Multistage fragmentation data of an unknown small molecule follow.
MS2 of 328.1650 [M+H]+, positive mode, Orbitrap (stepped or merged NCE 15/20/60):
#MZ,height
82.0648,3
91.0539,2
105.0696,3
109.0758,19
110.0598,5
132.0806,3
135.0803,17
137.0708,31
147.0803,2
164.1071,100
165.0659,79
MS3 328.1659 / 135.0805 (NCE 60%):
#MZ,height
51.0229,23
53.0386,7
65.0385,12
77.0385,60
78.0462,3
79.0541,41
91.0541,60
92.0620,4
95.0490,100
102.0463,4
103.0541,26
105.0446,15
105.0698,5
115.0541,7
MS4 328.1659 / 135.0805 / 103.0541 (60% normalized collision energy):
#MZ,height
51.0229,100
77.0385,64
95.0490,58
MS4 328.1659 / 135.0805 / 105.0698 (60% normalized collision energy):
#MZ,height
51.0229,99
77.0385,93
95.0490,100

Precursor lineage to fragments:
C18H22N3O3+, minus C9H11N3O2 gives C9H11O+, minus CH4O gives C8H7+
C18H22N3O3+, minus C9H11N3O2 gives C9H11O+, minus CH2O gives C8H9+
formula: C18H21N3O3
smiles: COc1cccc2c1CCN(C(=O)Nc1c(C)ccn(C)c1=O)C2
